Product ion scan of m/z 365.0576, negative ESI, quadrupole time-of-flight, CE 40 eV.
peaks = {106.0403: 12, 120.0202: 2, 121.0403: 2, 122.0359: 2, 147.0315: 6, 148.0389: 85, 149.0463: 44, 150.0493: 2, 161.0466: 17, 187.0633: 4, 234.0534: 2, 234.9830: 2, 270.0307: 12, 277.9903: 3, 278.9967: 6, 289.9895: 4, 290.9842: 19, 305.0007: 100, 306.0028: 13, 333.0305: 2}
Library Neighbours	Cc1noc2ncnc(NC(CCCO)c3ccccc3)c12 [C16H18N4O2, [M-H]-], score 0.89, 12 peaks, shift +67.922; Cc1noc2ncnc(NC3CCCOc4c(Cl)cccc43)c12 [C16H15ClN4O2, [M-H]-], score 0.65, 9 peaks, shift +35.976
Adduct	[M-H]-
Formula	C16H16Cl2N4O2
Fragments	305.0007 C13H7Cl2N4O-, 290.9842 C12H5Cl2N4O-, 161.0466 C7H5N4O-, 149.0463 C6H5N4O-, 106.0403 C5H4N3-
Smiles	C(CC(Nc1ncnc2onc(C)c12)c1ccc(Cl)c(Cl)c1)OC
Name	N-[1-(3,4-dichlorophenyl)-3-methoxypropyl]-3-methyl-[1,2]oxazolo[5,4-d]pyrimidin-4-amine
